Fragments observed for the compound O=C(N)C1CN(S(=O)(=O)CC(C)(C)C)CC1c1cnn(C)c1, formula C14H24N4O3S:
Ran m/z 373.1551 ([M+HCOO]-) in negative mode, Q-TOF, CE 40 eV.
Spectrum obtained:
63.9616 = 2 (O2S-)
94.0683 = 4
137.0698 = 2
150.0575 = 7
150.0627 = 26
164.0830 = 100 (C8H10N3O-)
165.0921 = 2
193.1078 = 5
Ion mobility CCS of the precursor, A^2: 183.5
